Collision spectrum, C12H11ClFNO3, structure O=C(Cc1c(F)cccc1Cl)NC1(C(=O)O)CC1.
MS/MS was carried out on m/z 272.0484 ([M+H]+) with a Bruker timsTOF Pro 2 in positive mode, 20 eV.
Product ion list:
**HIGH (above 30% of base peak)** 143.0064 / 226.0437
**MID (5-30%)** 102.0553 / 254.0380
Collision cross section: 151.5
